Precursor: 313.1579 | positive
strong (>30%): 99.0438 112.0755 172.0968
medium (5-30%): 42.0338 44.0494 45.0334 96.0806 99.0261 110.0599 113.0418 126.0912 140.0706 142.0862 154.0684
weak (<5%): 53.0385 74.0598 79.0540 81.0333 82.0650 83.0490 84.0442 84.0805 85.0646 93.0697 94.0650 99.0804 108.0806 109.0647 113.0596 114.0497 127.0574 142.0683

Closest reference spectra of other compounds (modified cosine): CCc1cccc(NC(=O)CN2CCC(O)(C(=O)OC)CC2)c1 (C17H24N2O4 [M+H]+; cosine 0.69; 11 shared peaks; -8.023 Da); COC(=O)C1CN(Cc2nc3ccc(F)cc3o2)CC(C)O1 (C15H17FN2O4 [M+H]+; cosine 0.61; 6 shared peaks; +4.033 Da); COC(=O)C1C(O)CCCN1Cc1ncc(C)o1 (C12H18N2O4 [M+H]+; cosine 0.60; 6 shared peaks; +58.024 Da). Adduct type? [M+H]+. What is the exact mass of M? 312.1508. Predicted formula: C15H24N2O3S. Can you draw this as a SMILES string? COC1(C(=O)O)CCN(Cc2nc(C(C)(C)C)cs2)CC1. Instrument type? Orbitrap ID-X. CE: 60% (normalized).
